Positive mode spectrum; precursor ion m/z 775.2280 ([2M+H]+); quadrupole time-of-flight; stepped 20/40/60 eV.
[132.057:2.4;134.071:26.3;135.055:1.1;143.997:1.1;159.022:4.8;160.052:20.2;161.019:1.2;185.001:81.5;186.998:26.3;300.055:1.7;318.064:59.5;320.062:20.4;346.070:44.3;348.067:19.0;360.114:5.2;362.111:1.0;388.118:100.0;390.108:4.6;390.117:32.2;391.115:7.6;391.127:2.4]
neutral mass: 387.1098
formula: C18H18ClN5O3
smiles: COc1cc(C(=O)Nc2cccc(-n3cnnn3)c2)cc(Cl)c1OC(C)C
name: 3-chloro-5-methoxy-4-(propan-2-yloxy)-N-[3-(1H-1,2,3,4-tetrazol-1-yl)phenyl]benzamide
